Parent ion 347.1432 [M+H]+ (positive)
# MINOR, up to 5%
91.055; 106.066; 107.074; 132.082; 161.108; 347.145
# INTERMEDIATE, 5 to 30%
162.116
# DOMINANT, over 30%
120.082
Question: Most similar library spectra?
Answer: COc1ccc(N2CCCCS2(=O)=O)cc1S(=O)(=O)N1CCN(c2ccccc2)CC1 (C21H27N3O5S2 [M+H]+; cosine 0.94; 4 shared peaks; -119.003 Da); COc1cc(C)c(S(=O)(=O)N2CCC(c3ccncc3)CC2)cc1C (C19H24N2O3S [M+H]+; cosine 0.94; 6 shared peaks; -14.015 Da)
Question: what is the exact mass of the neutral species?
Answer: 346.1351
Question: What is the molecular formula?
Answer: C18H22N2O3S
Question: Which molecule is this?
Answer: 4-[1-(2-methoxy-5-methylbenzenesulfonyl)piperidin-4-yl]pyridine
Question: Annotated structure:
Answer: COc1ccc(C)cc1S(=O)(=O)N1CCC(c2ccncc2)CC1
Question: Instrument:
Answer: Bruker timsTOF Pro 2
Question: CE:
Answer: 40 eV
Question: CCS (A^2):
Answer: 181.9
